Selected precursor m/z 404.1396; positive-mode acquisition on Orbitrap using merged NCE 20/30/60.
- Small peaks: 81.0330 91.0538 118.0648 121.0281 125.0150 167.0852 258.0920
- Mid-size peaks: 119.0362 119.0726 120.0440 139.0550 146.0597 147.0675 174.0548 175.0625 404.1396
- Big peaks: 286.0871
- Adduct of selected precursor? [M+H]+
- Formula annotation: C23H18FN3O3
- Structure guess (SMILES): CC(Oc1ccccc1F)C(=O)Nc1ccc(-c2nc(-c3ccccc3)no2)cc1
- Compound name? 2-(2-fluorophenoxy)-N-[4-(3-phenyl-1,2,4-oxadiazol-5-yl)phenyl]propanamide
